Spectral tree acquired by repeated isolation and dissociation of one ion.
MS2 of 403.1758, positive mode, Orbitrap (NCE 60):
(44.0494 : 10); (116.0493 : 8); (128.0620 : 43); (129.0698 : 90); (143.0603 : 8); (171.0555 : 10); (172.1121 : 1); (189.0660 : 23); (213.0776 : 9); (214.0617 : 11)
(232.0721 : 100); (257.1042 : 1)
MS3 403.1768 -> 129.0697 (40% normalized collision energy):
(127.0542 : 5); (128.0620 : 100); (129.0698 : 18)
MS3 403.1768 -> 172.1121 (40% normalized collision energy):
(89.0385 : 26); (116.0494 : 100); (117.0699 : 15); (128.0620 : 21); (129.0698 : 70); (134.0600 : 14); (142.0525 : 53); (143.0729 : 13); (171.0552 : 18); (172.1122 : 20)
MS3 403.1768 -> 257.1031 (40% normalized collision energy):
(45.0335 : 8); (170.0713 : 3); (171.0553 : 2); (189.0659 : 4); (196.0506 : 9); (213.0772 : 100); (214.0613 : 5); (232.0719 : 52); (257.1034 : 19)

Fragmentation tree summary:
C23H23N4O3+ -(C13H14N4O3)-> C10H9+
C23H23N4O3+ -(C11H9N3O3)-> C12H14N+
C23H23N4O3+ -(C10H10O)-> C13H13N4O2+
- Fragmented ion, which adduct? [M+H]+
- What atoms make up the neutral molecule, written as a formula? C23H22N4O3
- Annotated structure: NC(=O)c1cc(C(=O)N2CCOC3(CCc4ccccc43)C2)nn1-c1ccccc1
